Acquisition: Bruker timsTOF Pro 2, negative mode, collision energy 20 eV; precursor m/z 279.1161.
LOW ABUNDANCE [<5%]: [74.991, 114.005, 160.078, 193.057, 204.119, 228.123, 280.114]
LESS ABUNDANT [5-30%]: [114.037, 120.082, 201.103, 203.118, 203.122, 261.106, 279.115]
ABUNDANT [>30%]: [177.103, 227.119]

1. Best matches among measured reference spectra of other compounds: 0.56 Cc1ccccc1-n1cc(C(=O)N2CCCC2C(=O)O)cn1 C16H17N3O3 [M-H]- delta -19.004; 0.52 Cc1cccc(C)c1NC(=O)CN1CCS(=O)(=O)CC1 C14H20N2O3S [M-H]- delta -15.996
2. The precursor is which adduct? [M-H]-
3. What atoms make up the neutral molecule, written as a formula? C14H20N2O2S
4. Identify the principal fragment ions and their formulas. 261.106 C14H17N2OS-, 203.118 C12H15N2O-, 201.103 C12H13N2O-, 177.103 C10H13N2O-, 120.082 C8H10N-, 114.037 C5H8NS-
5. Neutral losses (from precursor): H2O (water) to 261.106
6. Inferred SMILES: CCc1cccc(NC(=O)CN2CCS(=O)CC2)c1
